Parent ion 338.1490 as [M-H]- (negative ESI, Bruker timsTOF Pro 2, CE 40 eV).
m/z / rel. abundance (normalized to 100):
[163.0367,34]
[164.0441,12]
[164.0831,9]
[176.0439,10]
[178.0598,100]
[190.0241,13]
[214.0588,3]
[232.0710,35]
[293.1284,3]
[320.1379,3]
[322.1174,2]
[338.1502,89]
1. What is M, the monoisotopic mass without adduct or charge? 339.1558
2. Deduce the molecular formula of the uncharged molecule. C17H20F3N3O
3. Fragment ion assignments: 232.0710 C9H9F3N3O-, 190.0241 C6H3F3N3O-, 178.0598 C6H7F3N3-
4. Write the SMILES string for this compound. Cc1ccc(CC(C)C(=O)Nc2c(C)c(C(F)(F)F)nn2C)cc1
